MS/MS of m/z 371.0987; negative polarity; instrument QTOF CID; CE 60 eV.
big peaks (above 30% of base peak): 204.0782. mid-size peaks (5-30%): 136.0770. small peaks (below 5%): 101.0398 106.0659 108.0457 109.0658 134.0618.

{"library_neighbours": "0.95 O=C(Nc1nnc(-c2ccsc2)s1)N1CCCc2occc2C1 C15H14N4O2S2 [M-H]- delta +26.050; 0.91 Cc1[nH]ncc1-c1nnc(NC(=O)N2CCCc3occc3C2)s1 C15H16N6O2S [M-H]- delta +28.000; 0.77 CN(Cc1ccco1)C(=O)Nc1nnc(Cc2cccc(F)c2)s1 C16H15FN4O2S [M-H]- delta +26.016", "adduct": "[M-H]-", "formula": "C18H17FN4O2S", "fragments": "136.0770 C8H10NO-, 101.0398 C8H5-", "rdbe": "12", "smiles": "Cc1ccc(F)cc1-c1nnc(NC(=O)N2CCCc3occc3C2)s1"}
